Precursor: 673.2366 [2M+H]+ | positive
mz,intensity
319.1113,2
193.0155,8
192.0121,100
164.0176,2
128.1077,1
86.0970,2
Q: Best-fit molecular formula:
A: C16H20N2O4S
Q: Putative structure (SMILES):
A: CC(C)CN(CCC(=O)O)C(=O)c1ccc2c(c1)NC(=O)CS2
Q: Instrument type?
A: Bruker timsTOF Pro 2
Q: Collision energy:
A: 60 eV
Q: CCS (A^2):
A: 242.7
